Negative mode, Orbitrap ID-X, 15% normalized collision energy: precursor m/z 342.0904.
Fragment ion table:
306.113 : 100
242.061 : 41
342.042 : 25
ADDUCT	[M+Cl]-
FORMULA	C19H17NO3
CLASS	Phenanthrenes and derivatives / Phenanthraquinones
NAME	Propanamide, N-(9,10-dihydro-9,10-dioxo-2-phenanthrenyl)-2,2-dimethyl-
SMILES	CC(C)(C)C(=O)Nc1ccc2c(c1)C(=O)C(=O)c1ccccc1-2
